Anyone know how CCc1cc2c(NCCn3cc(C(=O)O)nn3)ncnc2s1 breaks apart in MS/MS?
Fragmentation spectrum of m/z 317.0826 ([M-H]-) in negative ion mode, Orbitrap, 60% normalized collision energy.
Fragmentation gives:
mz,intensity,formula
40.019,19,C2H2N-
44.998,8,CHO2-
68.025,100,C2H2N3-
112.015,6,C3H2N3O2-
142.006,9,
150.025,14,C7H6N2S-
176.028,7,C8H6N3S-
